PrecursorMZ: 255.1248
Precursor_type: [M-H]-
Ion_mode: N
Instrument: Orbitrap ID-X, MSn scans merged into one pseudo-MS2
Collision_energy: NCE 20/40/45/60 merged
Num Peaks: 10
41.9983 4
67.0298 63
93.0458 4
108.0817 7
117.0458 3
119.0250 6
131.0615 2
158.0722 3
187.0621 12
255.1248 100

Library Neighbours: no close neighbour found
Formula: C14H16N4O
Precursor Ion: C14H15N4O-
Fragments: 187.0621 C9H7N4O-; 119.0250 C6H3N2O-; 93.0458 C5H5N2-; 67.0298 C3H3N2-; 41.9983 CNO-
Smiles: O=C(Nc1ccncc1)c1ccnn1C1CCCC1
